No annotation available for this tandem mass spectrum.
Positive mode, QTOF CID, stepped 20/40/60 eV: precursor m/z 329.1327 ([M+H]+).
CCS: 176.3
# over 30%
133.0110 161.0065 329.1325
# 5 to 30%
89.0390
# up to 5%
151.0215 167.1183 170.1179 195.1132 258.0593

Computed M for [M+H]+: 329.1327 - 1.0073 = 328.1254
Elemental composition C18H20N2O2S (+2.7 ppm, RDBE 10), picked from 62 formulas within 10 ppm.
Interpretation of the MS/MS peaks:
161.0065 C9H5OS+, loss of C9H16N2O
133.0110 C8H5S+, loss of C10H16N2O2
Interpreted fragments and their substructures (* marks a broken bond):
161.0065 *C(=O)c1cccc2ccsc12
133.0110 *c1cccc2ccsc12
With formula C18H20N2O2S, the structure that explains the spectrum is O=C(c1cccc2ccsc12)N1CCC(C(=O)N2CCCC2)C1.
